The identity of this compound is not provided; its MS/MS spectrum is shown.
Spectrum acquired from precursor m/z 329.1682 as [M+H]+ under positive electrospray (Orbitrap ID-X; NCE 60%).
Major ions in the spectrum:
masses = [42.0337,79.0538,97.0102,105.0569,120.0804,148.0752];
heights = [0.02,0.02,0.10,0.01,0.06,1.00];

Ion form [M+H]+; neutral M computed as 329.1682 - 1.0073 = 328.1609.
Of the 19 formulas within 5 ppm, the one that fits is C19H24N2OS (0.0 ppm, RDBE 9).
Taking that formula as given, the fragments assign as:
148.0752 C9H10NO+, loss of C10H15NS
120.0804 C8H10N+, loss of C11H15NOS
97.0102 C5H5S+, loss of C14H20N2O
Structure: CN(C)c1ccc(C(=O)NCC2(c3cccs3)CCCC2)cc1 (C19H24N2OS).
